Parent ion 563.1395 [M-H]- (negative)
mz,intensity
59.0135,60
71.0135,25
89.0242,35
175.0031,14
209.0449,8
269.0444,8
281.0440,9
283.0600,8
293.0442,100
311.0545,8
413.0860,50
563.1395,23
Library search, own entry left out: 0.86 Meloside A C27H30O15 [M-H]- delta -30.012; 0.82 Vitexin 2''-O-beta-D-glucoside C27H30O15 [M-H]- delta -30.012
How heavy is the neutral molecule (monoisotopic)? 564.1479
Candidate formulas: C19H25FN6O13 (+0.7 ppm), C26H27F2N2O8P (-0.9 ppm), C26H28O14 (-2.0 ppm); 381 CHNOPSFCl formulas within 5 ppm
Deduce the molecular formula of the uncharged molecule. C26H28O14
Fragment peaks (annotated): 413.0860 C21H17O9-; 293.0442 C17H9O5-; 89.0242 C3H5O3-; 71.0135 C3H3O2-; 59.0135 C2H3O2-
Detected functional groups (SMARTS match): phenol; alcohol; glycoside; benzene ring
Inferred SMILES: O=c1cc(-c2ccc(O)cc2)oc2cc(O)c(C3OC(CO)C(O)C(O)C3OC3OCC(O)C(O)C3O)c(O)c12
Which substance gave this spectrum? Isovitexin 2''-O-arabinoside
Instrument: Orbitrap ID-X
Which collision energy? stepped or merged NCE 20/30/60
